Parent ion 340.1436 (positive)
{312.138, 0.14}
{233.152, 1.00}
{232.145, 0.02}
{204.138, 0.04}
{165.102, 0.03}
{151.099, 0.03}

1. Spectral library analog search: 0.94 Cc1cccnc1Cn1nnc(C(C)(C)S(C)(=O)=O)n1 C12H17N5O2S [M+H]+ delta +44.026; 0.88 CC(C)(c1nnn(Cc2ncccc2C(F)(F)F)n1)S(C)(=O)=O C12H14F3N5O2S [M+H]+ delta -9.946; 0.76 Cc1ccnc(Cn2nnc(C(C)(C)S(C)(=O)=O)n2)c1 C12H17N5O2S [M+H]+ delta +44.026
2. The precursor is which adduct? [M+H]+
3. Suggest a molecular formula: C14H21N5O3S
4. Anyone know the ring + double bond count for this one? 7
5. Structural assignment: COc1c(C)cnc(Cn2nnc(C(C)(C)S(C)(=O)=O)n2)c1C
6. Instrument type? Orbitrap ID-X
7. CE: 20% (normalized)
